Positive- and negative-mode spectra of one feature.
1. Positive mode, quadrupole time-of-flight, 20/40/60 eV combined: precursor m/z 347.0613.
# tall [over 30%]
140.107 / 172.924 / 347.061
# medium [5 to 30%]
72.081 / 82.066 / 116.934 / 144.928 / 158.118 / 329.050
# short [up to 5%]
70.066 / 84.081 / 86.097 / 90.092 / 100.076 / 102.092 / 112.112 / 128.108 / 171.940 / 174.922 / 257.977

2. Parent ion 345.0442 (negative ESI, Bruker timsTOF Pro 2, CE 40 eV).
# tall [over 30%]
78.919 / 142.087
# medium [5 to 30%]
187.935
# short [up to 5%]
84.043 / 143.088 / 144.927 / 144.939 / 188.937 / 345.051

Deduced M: 346.0540 from 347.0613 as [M+H]+, 346.0515 from 345.0442 as [M-H]-.
1. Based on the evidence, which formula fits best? C13H19BrN2O4
2. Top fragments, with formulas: from the [M+H]+ precursor, 329.050 C13H18BrN2O3+, 172.924 C5H2BrO2+, 140.107 C8H14NO+, 116.934 C3H2Br+, 72.081 C4H10N+
3. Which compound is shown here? 5-bromo-N-{[(3S,5R)-3-(hydroxymethyl)-4,5-dimethylmorpholin-3-yl]methyl}furan-3-carboxamide
4. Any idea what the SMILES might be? CC1COCC(CO)(CNC(=O)c2coc(Br)c2)N1C
